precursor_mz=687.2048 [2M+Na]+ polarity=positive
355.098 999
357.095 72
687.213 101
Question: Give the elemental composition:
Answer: C18H20O4S
Question: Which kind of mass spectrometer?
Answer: Bruker timsTOF Pro 2
Question: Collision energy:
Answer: 20 eV
Question: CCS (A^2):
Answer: 247.0
